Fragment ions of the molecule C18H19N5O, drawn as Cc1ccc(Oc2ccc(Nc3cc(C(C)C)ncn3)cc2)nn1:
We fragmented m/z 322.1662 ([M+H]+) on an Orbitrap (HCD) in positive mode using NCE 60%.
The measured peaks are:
306.136 = 100 "C17H16N5O+" | 67.054 = 68 "C5H7+" | 196.087 = 42 "C12H10N3+" | 185.071 = 37 "C11H9N2O+" | 212.118 = 37 "C13H14N3+" | 197.094 = 27 "C12H11N3+"
212.082 = 20 "C12H10N3O+" | 91.054 = 16 | 198.102 = 15 "C12H12N3+" | 95.060 = 14 "C5H7N2+" | 65.038 = 14 "C5H5+" | 227.129 = 13
213.126 = 12 "C13H15N3+" | 292.120 = 12 "C16H14N5O+" | 137.070 = 11
